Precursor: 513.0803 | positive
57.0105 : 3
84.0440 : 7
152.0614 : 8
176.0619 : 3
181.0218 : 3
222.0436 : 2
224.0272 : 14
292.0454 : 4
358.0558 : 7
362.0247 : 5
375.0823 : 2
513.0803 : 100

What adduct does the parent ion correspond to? [M+H]+. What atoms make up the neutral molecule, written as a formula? C24H16Cl2F2N6O. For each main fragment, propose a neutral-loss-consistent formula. 224.0272 C11H8ClFNO+; 176.0619 C9H7FN3+; 152.0614 C7H7FN3+; 84.0440 C4H6NO+. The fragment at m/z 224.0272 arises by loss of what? C13H9ClFN5. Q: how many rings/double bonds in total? 18. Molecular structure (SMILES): CC1=C(C(=O)Nc2cc3cn[nH]c3cc2F)C(c2ccc(Cl)cc2F)N=C(c2ccnc(Cl)c2)N1. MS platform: Orbitrap ID-X. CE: NCE 15%.
